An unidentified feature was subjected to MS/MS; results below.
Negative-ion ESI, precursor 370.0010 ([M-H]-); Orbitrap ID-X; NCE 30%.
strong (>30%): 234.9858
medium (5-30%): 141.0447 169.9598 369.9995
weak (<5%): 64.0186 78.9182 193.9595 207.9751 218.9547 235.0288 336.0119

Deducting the [M-H]- adduct from the precursor gives 370.0010 + 1.0073 = 371.0083 Da.
The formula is C17H14BrN3S (-2.4 ppm, RDBE 12).
What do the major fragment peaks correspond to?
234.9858 C10H8BrN2-, loss of C7H5NS
218.9547 C9H4BrN2-, loss of C8H9NS
78.9182 Br-, loss of C17H13N3S; bromide
64.0186 C4H2N-, loss of C13H11BrN2S
The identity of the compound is Cc1c(C(=S)Nc2ccccc2)cnn1-c1ccc(Br)cc1, formula C17H14BrN3S.
